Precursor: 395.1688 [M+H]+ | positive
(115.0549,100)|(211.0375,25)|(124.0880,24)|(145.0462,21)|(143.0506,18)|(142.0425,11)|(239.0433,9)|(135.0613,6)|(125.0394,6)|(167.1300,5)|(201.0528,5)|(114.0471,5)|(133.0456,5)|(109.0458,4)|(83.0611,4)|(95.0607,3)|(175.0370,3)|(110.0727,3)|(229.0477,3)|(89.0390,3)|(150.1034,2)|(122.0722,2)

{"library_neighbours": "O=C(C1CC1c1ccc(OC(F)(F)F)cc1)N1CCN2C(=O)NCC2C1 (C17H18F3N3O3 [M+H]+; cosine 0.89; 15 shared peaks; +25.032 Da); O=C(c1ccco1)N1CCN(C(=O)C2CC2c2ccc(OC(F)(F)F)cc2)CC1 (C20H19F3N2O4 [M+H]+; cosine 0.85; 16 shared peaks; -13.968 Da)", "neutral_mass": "394.1617", "candidate_formulas": "C19H21F3N4O2 (-0.3 ppm), C11H23ClF4N8O (-1.1 ppm), C18H26ClF3N2O2 (-5.0 ppm); 121 CHNOPSFCl formulas within 10 ppm", "formula": "C19H21F3N4O2", "smiles": "Cn1cc(N2CCN(C(=O)C3CC3c3ccc(OC(F)(F)F)cc3)CC2)cn1", "instrument": "Bruker timsTOF Pro 2", "collision_energy": "60 eV", "ccs": "201.1"}
